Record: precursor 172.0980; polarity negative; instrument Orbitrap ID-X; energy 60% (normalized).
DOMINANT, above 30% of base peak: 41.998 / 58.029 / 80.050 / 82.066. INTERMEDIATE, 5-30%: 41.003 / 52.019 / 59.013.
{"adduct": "[M-H]-", "formula": "C8H15NO3", "class": "Lipids and lipid-like molecules > Fatty Acyls > Fatty acids and conjugates", "name": "6-Acetamidohexanoic acid", "smiles": "CC(=O)NCCCCCC(=O)O"}
